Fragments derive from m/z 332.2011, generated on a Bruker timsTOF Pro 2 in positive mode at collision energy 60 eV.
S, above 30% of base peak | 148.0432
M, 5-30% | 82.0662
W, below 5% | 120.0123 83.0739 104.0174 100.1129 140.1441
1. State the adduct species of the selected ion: [M+H]+
2. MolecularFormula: C15H29N3O3S
3. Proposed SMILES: CC1CCN(C(C)CNC(=O)CN2CCS(=O)(=O)CC2)CC1
